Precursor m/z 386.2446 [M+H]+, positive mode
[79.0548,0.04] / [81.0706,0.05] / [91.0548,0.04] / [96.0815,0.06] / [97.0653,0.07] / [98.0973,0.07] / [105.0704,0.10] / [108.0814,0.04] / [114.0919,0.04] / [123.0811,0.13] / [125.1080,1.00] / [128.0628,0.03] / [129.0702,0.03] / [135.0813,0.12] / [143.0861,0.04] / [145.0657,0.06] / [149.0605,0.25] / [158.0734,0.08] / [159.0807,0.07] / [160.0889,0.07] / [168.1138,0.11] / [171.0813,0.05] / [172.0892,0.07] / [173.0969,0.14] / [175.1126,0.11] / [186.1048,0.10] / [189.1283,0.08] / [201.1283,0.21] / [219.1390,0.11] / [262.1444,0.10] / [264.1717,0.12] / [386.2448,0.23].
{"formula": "C22H31N3O3", "smiles": "COc1ccc(C)cc1C1(CNC(=O)NC2CCCCC2C#N)CCOCC1", "instrument": "Bruker timsTOF Pro 2", "collision_energy": "stepped 20/40/60 eV", "ccs": "194.2"}
